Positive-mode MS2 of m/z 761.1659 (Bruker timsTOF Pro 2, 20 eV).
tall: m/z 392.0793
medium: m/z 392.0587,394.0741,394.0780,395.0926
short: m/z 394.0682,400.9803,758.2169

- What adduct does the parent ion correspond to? [2M+Na]+
- Composition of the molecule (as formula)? C19H16ClN3O3
